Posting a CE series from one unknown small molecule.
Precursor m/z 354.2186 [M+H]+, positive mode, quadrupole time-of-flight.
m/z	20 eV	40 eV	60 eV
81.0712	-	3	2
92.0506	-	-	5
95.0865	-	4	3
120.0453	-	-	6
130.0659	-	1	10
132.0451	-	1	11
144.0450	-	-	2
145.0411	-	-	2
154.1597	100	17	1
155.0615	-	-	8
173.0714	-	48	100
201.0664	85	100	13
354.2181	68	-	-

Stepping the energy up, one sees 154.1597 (C10H20N+) lose its lead to 173.0714 (C10H9N2O+).
fragments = 201.0664 C11H9N2O2+; 173.0714 C10H9N2O+; 154.1597 C10H20N+
formula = C21H27N3O2
smiles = c1ccc2nc(CCC(=O)N3CCCC3CC3CCCC3)[nH]c(=O)c2c1
